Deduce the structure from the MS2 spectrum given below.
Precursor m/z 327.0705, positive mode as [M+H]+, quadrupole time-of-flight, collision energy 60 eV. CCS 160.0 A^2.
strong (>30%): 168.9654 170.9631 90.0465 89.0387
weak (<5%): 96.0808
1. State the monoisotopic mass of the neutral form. 326.0630
2. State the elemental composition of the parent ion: C14H20BrN2O2+
3. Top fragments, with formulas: 168.9654 C7H6Br+, 90.0465 C7H6+, 89.0387 C7H5+
4. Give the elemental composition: C14H19BrN2O2
5. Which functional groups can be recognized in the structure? amide, alcohol, tertiary amine, benzene ring, piperidine, aryl bromide
6. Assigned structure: NC(=O)CC1(O)CCCN(Cc2ccccc2Br)C1
